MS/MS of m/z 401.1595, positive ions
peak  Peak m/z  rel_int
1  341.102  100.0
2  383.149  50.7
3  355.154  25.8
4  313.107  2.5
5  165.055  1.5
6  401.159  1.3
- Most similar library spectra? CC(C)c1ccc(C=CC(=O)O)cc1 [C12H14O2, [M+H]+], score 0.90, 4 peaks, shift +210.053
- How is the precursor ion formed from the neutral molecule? [M+H]+
- Mass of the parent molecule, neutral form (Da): 400.1522
- Provide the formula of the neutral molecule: C22H24O7
- What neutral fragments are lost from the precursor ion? H2O (water) to 383.149
- Based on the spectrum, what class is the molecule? Phenylpropanoids and polyketides / Tannins
- What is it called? Heteroclitin G
- Suggested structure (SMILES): c12cc3c(c(OC)c1C14C(=O)C(OC)=C(OC)C=C1CC(C)C4(C)C2O)OCO3
- Instrument: Orbitrap ID-X
- Energy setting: 15% (normalized)
